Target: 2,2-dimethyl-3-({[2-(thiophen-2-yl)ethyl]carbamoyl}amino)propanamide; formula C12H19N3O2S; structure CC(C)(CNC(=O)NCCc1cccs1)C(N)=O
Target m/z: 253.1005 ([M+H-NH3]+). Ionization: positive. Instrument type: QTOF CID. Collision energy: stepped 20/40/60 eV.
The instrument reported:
strong (>30%): 72.0811 111.0266 143.0819
medium (5-30%): 98.0605 100.0760 128.0534 225.1056 253.1008
